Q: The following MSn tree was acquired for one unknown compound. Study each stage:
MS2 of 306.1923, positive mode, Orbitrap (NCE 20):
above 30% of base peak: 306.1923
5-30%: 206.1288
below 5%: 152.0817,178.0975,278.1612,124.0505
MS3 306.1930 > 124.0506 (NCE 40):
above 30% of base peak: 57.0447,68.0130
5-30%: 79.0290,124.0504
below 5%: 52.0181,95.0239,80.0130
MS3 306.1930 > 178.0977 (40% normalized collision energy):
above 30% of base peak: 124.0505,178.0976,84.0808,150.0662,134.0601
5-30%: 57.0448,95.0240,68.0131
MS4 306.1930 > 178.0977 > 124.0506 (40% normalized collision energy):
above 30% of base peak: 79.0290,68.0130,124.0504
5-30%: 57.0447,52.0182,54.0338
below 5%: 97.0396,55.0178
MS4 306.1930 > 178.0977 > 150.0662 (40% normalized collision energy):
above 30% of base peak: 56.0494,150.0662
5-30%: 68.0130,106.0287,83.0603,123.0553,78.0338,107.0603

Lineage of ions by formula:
C15H24N5O2+ -(C10H18N2O)-> C5H6N3O+
C15H24N5O2+ -(C6H12N2O)-> C9H12N3O+ -(C4H6)-> C5H6N3O+
C15H24N5O2+ -(C6H12N2O)-> C9H12N3O+ -(C2H4)-> C7H8N3O+
{"adduct": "[M+H]+", "formula": "C15H23N5O2", "smiles": "CCOc1cc(N2CCC(N3CCCNC3=O)CC2)ncn1"}
